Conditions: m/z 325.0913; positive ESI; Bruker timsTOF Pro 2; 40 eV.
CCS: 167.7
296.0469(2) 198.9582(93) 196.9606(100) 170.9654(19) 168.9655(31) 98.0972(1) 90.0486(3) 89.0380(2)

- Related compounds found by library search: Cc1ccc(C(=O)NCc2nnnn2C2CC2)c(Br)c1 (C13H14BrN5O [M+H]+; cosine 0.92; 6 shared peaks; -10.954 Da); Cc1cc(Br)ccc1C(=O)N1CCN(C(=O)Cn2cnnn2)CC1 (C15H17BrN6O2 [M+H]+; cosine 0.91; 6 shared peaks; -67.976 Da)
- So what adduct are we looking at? [M+H]+
- What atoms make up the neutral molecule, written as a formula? C15H21BrN2O
- Identify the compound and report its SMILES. CNCC1CCCN(C(=O)c2cccc(Br)c2C)C1
- State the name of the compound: {[1-(3-bromo-2-methylbenzoyl)piperidin-3-yl]methyl}(methyl)amine
